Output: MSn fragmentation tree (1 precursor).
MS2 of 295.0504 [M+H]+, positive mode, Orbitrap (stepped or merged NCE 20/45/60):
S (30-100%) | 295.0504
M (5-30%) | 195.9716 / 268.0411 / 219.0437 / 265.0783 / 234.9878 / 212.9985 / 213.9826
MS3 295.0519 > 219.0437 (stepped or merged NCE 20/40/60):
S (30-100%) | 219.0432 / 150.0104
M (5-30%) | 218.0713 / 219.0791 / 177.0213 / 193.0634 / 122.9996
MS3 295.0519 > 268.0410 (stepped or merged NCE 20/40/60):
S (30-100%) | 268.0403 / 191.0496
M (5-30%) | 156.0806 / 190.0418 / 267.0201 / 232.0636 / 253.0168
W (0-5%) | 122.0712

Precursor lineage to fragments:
C13H13Cl2N4+ -(C3H5Cl)-> C10H8ClN4+
C13H13Cl2N4+ -(CHN)-> C12H12Cl2N3+
{"formula": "C13H12Cl2N4", "smiles": "c1ccc(Cl)c(Cl)c1-c1cc(NC2CC2)nc(N)n1"}
